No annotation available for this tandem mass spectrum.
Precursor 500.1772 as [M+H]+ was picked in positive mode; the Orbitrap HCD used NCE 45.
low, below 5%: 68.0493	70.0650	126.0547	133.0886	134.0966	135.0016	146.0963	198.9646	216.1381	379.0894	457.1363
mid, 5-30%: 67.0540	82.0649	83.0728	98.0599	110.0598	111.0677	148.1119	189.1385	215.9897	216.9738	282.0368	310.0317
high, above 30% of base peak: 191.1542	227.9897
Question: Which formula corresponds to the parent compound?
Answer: C24H29N5O3S2
Question: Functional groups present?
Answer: amide; aniline nitrogen; sulfonamide; benzene ring; piperidine; piperazine
Question: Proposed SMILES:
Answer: N1(C(=O)C2CCN(S(=O)(=O)c3cccc4nsnc34)CC2)CCN(c2cccc(C)c2C)CC1
Question: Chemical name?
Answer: 4-({4-[4-(2,3-DIMETHYLPHENYL)PIPERAZINE-1-CARBONYL]PIPERIDIN-1-YL}SULFONYL)-2,1,3-BENZOTHIADIAZOLE
